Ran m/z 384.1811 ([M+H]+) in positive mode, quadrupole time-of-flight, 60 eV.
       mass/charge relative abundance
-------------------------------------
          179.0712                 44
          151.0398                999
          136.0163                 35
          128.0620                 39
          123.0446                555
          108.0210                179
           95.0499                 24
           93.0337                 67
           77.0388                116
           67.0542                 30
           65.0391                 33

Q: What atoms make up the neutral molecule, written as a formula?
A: C22H25NO5
Q: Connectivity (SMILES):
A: CCOc1ccc(C(=O)N2CCC(C(=O)O)(c3ccccc3)CC2)cc1OC
